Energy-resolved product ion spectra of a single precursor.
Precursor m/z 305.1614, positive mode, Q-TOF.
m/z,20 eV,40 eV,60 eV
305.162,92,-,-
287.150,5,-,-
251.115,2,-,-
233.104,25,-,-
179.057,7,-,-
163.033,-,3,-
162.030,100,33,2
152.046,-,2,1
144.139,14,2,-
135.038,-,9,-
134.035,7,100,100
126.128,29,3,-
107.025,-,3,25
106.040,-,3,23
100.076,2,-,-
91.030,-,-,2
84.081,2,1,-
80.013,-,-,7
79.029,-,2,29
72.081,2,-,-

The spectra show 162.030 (C7H4N3O2+) as the strongest signal at low energy, with 134.035 (C6H4N3O+) taking its place at high energy.
1. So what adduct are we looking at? [M+H]+
2. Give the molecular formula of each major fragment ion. 233.104 C11H13N4O2+; 162.030 C7H4N3O2+; 144.139 C8H18NO+; 134.035 C6H4N3O+; 126.128 C8H16N+; 106.040 C5H4N3+
3. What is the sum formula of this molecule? C15H20N4O3
4. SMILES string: CCC1CN(C(=O)c2ccc3[nH]c(=O)[nH]c3n2)CC(CC)O1
